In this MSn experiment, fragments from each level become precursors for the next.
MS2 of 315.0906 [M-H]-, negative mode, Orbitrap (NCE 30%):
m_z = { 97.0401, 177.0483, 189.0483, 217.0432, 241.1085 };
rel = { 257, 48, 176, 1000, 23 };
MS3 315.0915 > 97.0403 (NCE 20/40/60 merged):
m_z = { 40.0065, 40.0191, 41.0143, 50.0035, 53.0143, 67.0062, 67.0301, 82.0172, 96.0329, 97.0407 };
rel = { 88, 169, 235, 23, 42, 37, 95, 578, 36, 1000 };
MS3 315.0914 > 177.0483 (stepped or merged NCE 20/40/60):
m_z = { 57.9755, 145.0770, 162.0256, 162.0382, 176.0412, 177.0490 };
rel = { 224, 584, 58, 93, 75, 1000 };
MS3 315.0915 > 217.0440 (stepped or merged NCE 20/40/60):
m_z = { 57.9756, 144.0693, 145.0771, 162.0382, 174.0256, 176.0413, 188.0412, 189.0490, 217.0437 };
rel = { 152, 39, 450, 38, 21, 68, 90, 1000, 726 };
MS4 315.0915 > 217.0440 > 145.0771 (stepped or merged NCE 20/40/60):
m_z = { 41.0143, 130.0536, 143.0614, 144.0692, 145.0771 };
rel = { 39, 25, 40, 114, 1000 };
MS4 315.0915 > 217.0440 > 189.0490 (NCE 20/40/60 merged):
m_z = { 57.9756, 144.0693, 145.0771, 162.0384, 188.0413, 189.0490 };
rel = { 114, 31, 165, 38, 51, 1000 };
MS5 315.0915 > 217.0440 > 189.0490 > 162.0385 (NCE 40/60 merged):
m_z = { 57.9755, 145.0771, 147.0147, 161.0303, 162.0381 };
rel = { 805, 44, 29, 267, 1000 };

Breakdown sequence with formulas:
C15H15N4O2S- -(C11H10N2OS)-> C4H5N2O-
C15H15N4O2S- -(C6H6N2O2)-> C9H9N2S-
C15H15N4O2S- -(C4H6N2O)-> C11H9N2OS- -(C2OS)-> C9H9N2-
C15H15N4O2S- -(C4H6N2O)-> C11H9N2OS- -(CO)-> C10H9N2S- -(CHN)-> C9H8NS-
What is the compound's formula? C15H16N4O2S. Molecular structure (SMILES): Cc1cc(NC(=O)CSc2nc3cc(C)c(C)cc3[nH]2)no1.
